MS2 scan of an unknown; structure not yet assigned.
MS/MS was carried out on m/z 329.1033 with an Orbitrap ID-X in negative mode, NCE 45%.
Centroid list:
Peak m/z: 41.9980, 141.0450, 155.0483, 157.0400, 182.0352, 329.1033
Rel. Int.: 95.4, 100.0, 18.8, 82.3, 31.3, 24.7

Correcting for [M-H]-, the parent compound comes out at 329.1033 + 1.0073 = 330.1106 Da.
Candidates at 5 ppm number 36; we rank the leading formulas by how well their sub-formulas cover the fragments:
C12H11FN10O +1.3 ppm, 100%
C9H12F2N10O2 -2.1 ppm, 100%
C19H14N4O2 -3.3 ppm, 100%
C14H14F4N4O +0.6 ppm, 90%
C11H18N6O4S -1.4 ppm, 90%
Fragment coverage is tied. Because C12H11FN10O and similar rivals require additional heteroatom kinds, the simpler C19H14N4O2 is chosen (-3.3 ppm; RDBE 15).
Can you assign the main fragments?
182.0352 C10H4N3O-, loss of C9H9NO
155.0483 C9H5N3-, loss of C10H8NO2
Substructure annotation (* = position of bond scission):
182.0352 *c1noc(-c2cccc3[nH]ccc23)n1
Formula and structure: C19H14N4O2; CCc1nc2cc(-c3noc(-c4cccc5[nH]ccc45)n3)ccc2o1
Heads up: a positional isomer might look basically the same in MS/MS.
